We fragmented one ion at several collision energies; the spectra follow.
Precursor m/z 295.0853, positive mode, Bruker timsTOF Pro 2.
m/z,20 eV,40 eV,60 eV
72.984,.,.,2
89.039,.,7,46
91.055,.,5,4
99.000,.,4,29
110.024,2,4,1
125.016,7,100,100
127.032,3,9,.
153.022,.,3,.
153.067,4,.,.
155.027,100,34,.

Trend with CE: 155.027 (C8H8ClO+) dominant early, 125.016 (C7H6Cl+) dominant late.
1. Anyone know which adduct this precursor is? [M+H]+
2. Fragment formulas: 155.027 C8H8ClO+, 125.016 C7H6Cl+, 99.000 C5H4Cl+, 89.039 C7H5+
3. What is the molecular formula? C14H15ClN2O3
4. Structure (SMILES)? COc1ccc(Cl)cc1CN(C)C(=O)c1cc(C)no1
